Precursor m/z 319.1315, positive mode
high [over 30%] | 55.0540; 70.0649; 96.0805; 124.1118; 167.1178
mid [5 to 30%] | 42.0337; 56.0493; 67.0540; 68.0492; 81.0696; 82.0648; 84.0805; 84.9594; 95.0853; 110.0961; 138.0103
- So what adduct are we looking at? [M+H]+
- Empirical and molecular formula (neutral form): C16H19ClN4O
- PRECURSOR_FORMULA: C16H20ClN4O+
- Key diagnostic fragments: 84.0805 = tetrahydropyridinium (piperidine type)
- Candidate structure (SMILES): C1(N2CCC(Nc3nnc(-c4cccc(Cl)c4)o3)CC2)CC1
- Title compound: N-[5-(3-chlorophenyl)-1,3,4-oxadiazol-2-yl]-1-cyclopropylpiperidin-4-amine
- Instrument: Orbitrap ID-X
- CE: NCE 60
